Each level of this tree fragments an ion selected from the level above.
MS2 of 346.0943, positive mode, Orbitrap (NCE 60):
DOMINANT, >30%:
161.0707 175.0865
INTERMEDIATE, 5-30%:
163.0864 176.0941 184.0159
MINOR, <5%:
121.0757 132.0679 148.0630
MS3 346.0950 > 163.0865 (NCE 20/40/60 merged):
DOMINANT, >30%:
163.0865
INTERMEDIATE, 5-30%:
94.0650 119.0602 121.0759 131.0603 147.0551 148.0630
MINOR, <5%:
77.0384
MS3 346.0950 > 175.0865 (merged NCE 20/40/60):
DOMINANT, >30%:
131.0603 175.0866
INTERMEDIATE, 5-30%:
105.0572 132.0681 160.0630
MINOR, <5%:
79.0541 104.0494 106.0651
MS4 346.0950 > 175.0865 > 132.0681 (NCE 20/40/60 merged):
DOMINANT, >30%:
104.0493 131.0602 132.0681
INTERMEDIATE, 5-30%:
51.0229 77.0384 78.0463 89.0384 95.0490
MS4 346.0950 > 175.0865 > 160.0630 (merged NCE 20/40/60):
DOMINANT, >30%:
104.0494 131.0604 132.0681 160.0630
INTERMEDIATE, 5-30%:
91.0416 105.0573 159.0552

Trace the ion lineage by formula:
C17H17ClN3O3+ -(C8H6ClNO2)-> C9H11N2O+
C17H17ClN3O3+ -(C7H6ClNO2)-> C10H11N2O+ -(C2H3O)-> C8H8N2+
C17H17ClN3O3+ -(C7H6ClNO2)-> C10H11N2O+ -(CH3)-> C9H8N2O+
Anyone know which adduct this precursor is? [M+H]+. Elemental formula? C17H16ClN3O3. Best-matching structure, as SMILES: Cn1c(=O)n(C)c2cc(CNc3ccc(Cl)c(C(=O)O)c3)ccc21.
